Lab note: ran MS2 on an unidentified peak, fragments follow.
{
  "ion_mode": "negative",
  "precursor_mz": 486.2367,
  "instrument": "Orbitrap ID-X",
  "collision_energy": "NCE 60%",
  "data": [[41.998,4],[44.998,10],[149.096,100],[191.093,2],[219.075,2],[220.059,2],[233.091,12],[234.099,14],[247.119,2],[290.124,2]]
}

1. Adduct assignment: [M+HCOO]-
2. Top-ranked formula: C23H31N5O4
3. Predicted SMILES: Cc1ccc(C(C)C)c(OCC(O)Cn2c(N3CCCC3)nc3c2c(=O)[nH]c(=O)n3C)c1
